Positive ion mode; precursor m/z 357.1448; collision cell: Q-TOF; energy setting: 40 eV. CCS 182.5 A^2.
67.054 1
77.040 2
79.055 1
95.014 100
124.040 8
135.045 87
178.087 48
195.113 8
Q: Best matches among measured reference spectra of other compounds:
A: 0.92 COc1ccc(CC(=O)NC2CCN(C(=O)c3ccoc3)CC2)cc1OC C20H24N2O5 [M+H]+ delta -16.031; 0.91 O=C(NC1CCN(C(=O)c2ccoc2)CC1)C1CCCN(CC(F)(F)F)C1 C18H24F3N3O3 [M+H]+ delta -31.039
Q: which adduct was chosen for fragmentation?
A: [M+H]+
Q: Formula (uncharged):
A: C19H20N2O5
Q: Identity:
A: 2-(1,3-dioxaindan-5-yl)-N-[1-(furan-3-carbonyl)piperidin-4-yl]acetamide
Q: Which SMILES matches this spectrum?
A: O=C(Cc1ccc2c(c1)OCO2)NC1CCN(C(=O)c2ccoc2)CC1
